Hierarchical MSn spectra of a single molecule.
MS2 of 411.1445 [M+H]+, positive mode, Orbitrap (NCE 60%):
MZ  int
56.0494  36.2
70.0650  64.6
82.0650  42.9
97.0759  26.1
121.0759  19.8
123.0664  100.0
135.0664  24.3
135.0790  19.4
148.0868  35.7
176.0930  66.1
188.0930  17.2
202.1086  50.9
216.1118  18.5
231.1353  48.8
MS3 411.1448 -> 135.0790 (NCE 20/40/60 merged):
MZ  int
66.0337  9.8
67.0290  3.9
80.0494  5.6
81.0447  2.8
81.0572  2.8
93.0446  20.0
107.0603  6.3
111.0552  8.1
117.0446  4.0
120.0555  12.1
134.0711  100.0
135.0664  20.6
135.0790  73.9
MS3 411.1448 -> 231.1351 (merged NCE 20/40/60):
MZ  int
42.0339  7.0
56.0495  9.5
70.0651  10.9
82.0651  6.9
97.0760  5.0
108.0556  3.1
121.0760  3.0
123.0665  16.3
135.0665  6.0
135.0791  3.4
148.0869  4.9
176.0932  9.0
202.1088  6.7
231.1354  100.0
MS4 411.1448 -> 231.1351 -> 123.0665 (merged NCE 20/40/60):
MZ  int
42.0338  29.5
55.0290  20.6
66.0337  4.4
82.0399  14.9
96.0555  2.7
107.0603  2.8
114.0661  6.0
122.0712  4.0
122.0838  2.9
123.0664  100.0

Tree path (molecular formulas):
C19H20ClN8O+ -(C8H5ClN2O)-> C11H15N6+
{"formula": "C19H19ClN8O", "smiles": "Cc1nc2cncc(N3CCN(Cc4nc5ccc(Cl)cc5c(=O)[nH]4)CC3)n2n1"}
